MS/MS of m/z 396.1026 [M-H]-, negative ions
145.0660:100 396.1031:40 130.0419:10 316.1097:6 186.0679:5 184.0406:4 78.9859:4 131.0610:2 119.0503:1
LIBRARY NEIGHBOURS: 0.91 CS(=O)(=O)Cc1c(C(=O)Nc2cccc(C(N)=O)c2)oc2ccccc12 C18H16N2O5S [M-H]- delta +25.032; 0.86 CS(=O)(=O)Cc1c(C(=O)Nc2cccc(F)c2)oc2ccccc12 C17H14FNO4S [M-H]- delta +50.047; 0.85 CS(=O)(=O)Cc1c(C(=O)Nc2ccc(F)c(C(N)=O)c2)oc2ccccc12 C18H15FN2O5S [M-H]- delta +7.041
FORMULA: C20H19N3O4S
FRAGMENTS: 316.1097 C19H14N3O2-, 186.0679 C10H8N3O-, 184.0406 C11H6NO2-, 78.9859 CH3O2S-
NAME: 3-(methanesulfonylmethyl)-N-[(1-methyl-1H-1,3-benzodiazol-2-yl)methyl]-1-benzofuran-2-carboxamide
SMILES: Cn1c(CNC(=O)c2oc3ccccc3c2CS(C)(=O)=O)nc2ccccc21
INSTRUMENT: Bruker timsTOF Pro 2
COLLISION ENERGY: stepped 20/40/60 eV
CCS: 195.9
